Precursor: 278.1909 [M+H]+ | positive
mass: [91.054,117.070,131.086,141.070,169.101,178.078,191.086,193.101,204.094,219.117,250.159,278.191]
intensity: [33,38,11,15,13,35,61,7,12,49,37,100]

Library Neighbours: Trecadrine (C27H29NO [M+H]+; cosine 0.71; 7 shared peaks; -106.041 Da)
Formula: C20H23N
Fragments: 219.117 C17H15+; 191.086 C15H11+; 117.070 C9H9+
Smiles: CNCCCC12CCC(c3ccccc31)c1ccccc12
Name: maprotiline
Instrument: Orbitrap ID-X
Collision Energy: stepped or merged NCE 20/45/60
